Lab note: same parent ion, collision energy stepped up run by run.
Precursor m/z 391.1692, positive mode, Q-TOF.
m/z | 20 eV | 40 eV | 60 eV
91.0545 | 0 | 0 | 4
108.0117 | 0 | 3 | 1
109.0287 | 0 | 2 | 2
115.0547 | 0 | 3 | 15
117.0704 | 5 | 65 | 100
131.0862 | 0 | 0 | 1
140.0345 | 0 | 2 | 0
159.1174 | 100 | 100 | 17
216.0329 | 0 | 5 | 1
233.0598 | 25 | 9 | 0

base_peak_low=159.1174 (C12H15+); base_peak_high=117.0704 (C9H9+)
What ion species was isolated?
[M+H]+
Which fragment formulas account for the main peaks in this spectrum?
159.1174 C12H15+; 117.0704 C9H9+; 115.0547 C9H7+
Molecular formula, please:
C20H26N2O4S
Structure, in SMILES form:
Cc1oc(S(=O)(=O)N(C)C)cc1C(=O)NC1CCc2ccc(C(C)C)cc21
